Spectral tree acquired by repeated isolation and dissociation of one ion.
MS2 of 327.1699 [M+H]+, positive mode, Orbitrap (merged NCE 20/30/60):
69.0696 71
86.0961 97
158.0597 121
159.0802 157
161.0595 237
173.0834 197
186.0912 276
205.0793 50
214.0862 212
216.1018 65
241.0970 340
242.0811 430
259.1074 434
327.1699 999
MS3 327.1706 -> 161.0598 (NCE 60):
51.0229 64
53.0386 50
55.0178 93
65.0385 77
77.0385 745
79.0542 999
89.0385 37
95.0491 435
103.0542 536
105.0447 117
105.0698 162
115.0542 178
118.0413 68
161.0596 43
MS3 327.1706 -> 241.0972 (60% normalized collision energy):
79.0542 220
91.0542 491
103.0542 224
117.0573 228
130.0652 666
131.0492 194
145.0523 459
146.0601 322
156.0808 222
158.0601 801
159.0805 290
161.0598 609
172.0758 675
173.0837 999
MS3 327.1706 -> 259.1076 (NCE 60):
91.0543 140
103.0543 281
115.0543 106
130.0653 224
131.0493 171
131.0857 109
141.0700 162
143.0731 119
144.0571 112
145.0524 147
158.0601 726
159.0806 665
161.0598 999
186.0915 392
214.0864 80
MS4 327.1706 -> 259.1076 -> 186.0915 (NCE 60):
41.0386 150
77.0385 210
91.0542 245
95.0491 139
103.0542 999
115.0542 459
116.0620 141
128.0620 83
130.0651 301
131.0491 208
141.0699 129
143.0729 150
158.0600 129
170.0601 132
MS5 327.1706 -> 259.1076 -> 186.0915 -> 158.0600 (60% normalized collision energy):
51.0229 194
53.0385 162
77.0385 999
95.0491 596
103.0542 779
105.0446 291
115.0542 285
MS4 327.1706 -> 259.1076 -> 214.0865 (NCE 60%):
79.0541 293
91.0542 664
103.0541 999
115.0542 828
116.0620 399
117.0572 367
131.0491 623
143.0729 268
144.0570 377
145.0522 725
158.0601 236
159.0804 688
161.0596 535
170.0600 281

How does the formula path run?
C19H23N2O3+ -(C5H10O)-> C14H13N2O2+
C19H23N2O3+ -(C5H8)-> C14H15N2O3+ -(C2H3NO2)-> C12H12NO+ -(C2H4)-> C10H8NO+
C19H23N2O3+ -(C5H8)-> C14H15N2O3+ -(CH3NO)-> C13H12NO2+
{"formula": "C19H22N2O3", "smiles": "CC1Cc2cc(-c3cc(CC(=O)NC4CCCC4)no3)ccc2O1"}
